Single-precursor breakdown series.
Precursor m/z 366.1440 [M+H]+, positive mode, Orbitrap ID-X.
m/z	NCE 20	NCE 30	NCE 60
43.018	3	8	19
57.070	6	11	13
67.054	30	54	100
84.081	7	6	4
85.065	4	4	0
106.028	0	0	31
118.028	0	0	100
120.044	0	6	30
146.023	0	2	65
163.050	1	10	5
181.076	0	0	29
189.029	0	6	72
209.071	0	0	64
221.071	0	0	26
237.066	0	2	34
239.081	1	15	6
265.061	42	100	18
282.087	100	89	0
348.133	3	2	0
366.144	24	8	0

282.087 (C15H12N3O3+) dominates at low energy and 67.054 (C5H7+) at high energy.
Fragments: 282.087 C15H12N3O3+; 265.061 C15H9N2O3+; 239.081 C14H11N2O2+; 237.066 C14H9N2O2+; 221.071 C14H9N2O+; 209.071 C13H9N2O+; 189.029 C9H5N2O3+; 163.050 C8H7N2O2+
Formula: C20H19N3O4
Smiles: O=C(NC(CO)C1CC1)c1ccc2c(=O)n(-c3ccccc3)c(=O)[nH]c2c1
